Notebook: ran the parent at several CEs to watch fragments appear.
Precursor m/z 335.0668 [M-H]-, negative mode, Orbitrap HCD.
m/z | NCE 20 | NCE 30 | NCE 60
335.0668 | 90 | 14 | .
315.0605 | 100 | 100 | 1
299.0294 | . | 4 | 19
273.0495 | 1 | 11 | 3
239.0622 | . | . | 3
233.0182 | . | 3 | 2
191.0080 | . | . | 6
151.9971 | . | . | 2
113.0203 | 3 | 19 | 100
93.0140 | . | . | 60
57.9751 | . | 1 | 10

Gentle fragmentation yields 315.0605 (C16H12FN2O2S-) as the main ion, while stronger fragmentation makes 113.0203 (C6H3F2-) the main ion.
FRAGMENTS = 315.0605 C16H12FN2O2S-, 299.0294 C15H8FN2O2S-, 273.0495 C14H10FN2OS-, 113.0203 C6H3F2-, 93.0140 C6H2F-
FORMULA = C16H14F2N2O2S
SMILES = CC1(C)CC(=O)c2sc(NC(=O)c3c(F)cccc3F)nc2C1
